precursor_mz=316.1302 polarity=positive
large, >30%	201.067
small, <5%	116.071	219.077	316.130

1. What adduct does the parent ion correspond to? [M+H]+
2. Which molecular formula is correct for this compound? C16H17N3O4
3. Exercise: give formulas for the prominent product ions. 201.067 C11H9N2O2+
4. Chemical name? 2-{N-cyclopropyl-1-[3-(4-methoxyphenyl)-1H-pyrazol-5-yl]formamido}acetic acid
5. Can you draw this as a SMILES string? COc1ccc(-c2cc(C(=O)N(CC(=O)O)C3CC3)[nH]n2)cc1
6. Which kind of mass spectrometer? Bruker timsTOF Pro 2
7. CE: 20 eV
8. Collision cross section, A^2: 175.9
